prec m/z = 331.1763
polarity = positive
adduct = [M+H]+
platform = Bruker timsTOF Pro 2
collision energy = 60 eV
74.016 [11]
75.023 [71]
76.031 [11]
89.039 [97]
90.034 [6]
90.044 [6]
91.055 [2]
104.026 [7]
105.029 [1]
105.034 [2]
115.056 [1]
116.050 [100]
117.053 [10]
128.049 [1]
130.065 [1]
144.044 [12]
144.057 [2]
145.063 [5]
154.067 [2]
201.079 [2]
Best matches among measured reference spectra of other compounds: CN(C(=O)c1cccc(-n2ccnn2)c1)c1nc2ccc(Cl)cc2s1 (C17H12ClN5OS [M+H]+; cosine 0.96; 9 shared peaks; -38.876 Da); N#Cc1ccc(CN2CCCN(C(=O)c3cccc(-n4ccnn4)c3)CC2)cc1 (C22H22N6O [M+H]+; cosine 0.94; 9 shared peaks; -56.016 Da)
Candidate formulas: C17H22N4O3 (-0.5 ppm), C14H29ClF2N2S (-5.4 ppm), C15H27N2O4P (-5.5 ppm), C15H29F3S2 (+8.3 ppm), C13H26N6S2 (+9.0 ppm); 39 CHNOPSFCl formulas within 10 ppm
Molecular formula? C17H22N4O3
Product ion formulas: 144.044 C9H6NO+; 116.050 C8H6N+; 89.039 C7H5+; 76.031 C6H4+; 75.023 C6H3+
Structure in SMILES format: COCC1CN(C(=O)c2cccc(-n3ccnn3)c2)CC(C)(C)O1
